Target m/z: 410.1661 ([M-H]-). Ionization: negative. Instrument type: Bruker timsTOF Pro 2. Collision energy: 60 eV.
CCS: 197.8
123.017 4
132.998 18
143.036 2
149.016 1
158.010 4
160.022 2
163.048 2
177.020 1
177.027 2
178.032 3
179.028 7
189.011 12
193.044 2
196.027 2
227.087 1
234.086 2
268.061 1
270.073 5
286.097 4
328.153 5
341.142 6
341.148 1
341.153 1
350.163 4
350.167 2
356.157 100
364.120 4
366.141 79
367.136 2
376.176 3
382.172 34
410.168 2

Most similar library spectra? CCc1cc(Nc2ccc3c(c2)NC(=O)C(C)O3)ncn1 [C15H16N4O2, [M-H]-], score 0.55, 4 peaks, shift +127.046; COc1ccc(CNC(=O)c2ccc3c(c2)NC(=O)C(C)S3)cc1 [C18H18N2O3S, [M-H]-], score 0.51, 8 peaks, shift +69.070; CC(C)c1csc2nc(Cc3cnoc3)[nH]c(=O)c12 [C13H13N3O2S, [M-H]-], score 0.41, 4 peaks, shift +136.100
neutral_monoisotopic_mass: 411.1729
What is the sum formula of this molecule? C21H25N5O2S
Fragment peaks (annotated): 382.172 C20H24N5OS-, 366.141 C19H20N5OS-, 356.157 C18H22N5OS-, 350.163 C19H20N5O2-, 270.073 C14H12N3OS-, 189.011 C9H5N2OS-, 179.028 C8H7N2OS-, 132.998 C7H3NS-
Which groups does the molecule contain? amide, lactam, thioether, benzene ring, piperidine
Suggested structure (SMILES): CC1Sc2ccc(C(=O)N3CCC(c4nnc5n4CCCC5)CC3)cc2NC1=O
